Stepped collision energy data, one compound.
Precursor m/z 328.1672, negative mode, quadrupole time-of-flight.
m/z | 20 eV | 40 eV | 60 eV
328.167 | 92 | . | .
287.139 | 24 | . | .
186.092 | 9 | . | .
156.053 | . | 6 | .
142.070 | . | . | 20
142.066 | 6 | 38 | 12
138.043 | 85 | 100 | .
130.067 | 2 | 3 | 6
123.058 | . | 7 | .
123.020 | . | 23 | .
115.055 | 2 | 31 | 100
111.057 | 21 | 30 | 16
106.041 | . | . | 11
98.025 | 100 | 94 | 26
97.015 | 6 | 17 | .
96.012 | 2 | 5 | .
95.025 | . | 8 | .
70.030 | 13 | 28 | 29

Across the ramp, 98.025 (C4H4NO2-) is the base peak at the low end and 115.055 (C9H7-) at the high end.
ADDUCT	[M-H]-
FRAGMENTS	287.139 C16H19N2O3-; 142.066 C10H8N-; 138.043 C6H6N2O2-; 123.020 C5H3N2O2-; 115.055 C9H7-; 111.057 C5H7N2O-; 106.041 C5H4N3-; 98.025 C4H4NO2-
FORMULA	C18H23N3O3
SMILES	Cc1noc(C)c1NC(=O)N(CCCO)C1CCc2ccccc21
